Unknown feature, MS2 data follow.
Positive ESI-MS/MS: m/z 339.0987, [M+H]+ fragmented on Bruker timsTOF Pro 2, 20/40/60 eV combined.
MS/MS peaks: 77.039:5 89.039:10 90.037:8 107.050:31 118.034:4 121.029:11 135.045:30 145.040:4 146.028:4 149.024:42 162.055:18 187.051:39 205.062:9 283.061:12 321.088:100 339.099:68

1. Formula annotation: C18H14N2O5
2. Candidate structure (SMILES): Cc1nnc(-c2ccc(C(=O)OCc3ccc(C(=O)O)cc3)cc2)o1
